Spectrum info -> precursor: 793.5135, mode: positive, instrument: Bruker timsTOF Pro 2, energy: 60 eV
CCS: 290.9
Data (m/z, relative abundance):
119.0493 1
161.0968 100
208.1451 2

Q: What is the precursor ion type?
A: [2M+H]+
Q: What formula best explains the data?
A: C23H32N4O2
Q: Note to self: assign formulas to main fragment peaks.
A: 161.0968 C11H13O+
Q: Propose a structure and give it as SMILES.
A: n1c(C)c(C2C(CNCc3ccc4c(c3)CC(C)(C)O4)CC(=O)N2C)c(C)n1C
